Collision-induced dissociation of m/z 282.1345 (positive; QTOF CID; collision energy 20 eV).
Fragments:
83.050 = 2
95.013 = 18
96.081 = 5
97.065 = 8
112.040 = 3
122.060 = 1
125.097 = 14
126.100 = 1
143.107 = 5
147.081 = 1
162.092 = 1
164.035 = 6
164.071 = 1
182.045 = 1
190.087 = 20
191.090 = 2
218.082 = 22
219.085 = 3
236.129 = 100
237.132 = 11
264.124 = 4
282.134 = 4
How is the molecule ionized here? [M+H]+
Monoisotopic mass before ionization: 281.1263
What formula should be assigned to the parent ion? C14H20NO5+
Annotate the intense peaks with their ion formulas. 236.129 C13H18NO3+, 218.082 C12H12NO3+, 190.087 C11H12NO2+, 164.035 C8H6NO3+, 143.107 C8H15O2+, 125.097 C8H13O+, 97.065 C6H9O+, 95.013 C5H3O2+
Assign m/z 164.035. C8H6NO3+
What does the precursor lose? CH2O2 (formic acid (or H2O + CO)) to 236.129
Which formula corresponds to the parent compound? C14H19NO5
Compute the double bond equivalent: 6
Identify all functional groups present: carboxylic acid; amide; furan
Inferred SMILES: CCOC1CC(NC(=O)c2ccco2)(C(=O)O)C1(C)C
Title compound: 3-ethoxy-1-(furan-2-amido)-2,2-dimethylcyclobutane-1-carboxylic acid
